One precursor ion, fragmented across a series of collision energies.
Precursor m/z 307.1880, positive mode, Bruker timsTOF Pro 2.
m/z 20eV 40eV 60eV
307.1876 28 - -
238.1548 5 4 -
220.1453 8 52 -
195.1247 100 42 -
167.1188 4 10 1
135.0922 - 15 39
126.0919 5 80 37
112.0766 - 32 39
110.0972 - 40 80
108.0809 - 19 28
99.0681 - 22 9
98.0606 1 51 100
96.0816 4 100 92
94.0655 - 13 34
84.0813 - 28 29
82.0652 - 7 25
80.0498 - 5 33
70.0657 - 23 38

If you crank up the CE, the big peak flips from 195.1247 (C9H15N4O+) to 98.0606 (C5H8NO+).
How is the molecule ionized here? [M+H]+
Which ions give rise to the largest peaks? 220.1453 C12H18N3O+, 195.1247 C9H15N4O+, 135.0922 C8H11N2+, 126.0919 C7H12NO+, 112.0766 C6H10NO+, 110.0972 C7H12N+, 108.0809 C7H10N+, 98.0606 C5H8NO+
Which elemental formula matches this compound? C14H22N6O2
Which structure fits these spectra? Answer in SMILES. CC(C)c1nc(CN2CCCC(O)(Cn3ccnn3)C2)no1
Compound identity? 1-{[5-(propan-2-yl)-1,2,4-oxadiazol-3-yl]methyl}-3-[(1H-1,2,3-triazol-1-yl)methyl]piperidin-3-ol
